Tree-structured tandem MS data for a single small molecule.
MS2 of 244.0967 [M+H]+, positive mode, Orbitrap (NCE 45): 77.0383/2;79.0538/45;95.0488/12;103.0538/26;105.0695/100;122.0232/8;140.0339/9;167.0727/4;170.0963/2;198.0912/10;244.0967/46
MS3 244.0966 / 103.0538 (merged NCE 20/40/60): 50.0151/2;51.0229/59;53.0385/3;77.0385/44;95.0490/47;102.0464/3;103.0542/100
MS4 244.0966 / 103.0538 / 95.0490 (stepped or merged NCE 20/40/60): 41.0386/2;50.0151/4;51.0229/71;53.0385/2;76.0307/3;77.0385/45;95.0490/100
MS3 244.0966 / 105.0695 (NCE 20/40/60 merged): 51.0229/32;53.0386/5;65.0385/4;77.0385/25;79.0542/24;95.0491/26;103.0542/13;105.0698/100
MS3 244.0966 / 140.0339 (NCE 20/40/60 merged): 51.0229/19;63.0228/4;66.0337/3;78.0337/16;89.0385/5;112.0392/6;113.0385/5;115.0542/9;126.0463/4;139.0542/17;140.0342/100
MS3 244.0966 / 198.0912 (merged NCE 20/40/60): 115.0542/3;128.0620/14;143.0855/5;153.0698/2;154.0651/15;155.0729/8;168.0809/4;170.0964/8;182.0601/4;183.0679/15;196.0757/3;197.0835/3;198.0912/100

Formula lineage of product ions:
C14H14NO3+, minus C6H7NO3 gives C8H7+
C14H14NO3+, minus C6H5NO3 gives C8H9+
C14H14NO3+, minus C8H8 gives C6H6NO3+
C14H14NO3+, minus CH2O2 gives C13H12NO+
Q: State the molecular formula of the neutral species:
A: C14H13NO3
Q: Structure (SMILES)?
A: Cc1ccc(-n2cc(C(=O)O)ccc2=O)cc1C
Q: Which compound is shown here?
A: 1-(3,4-dimethylphenyl)-6-oxo-1,6-dihydropyridine-3-carboxylic acid
